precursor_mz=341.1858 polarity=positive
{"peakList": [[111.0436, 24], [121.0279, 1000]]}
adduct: [M+H]+
candidate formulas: C20H24N2O3 (-0.5 ppm), C17H28ClF3O (+1.3 ppm), C12H28N4O5S (+1.4 ppm), C14H25N6O2P (+2.5 ppm); 19 CHNOPSFCl formulas within 5 ppm
formula: C20H24N2O3
precursor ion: C20H25N2O3+
fragments: 121.0279 C7H5O2+
groups: amide, aniline nitrogen, benzene ring, morpholine
name: 4-isopropoxy-N-[2-(4-morpholinyl)phenyl]benzamide
smiles: CC(C)Oc1ccc(C(=O)Nc2ccccc2N2CCOCC2)cc1
instrument: Orbitrap ID-X
collision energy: 60% (normalized)
